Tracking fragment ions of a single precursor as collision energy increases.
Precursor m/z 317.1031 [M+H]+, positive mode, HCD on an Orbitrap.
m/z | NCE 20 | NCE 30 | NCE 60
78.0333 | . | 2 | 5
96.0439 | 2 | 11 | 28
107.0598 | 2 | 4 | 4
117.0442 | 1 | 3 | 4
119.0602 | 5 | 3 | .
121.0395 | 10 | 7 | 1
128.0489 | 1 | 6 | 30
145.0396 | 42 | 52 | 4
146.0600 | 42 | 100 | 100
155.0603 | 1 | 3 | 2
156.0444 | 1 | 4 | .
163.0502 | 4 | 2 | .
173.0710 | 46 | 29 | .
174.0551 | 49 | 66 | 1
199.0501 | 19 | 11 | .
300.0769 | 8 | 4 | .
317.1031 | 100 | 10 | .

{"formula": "C18H12N4O2", "smiles": "O=C(Nc1cc(-c2ccccn2)no1)c1nccc2ccccc12", "name": "N-[3-(PYRIDIN-2-YL)-1,2-OXAZOL-5-YL]ISOQUINOLINE-1-CARBOXAMIDE"}
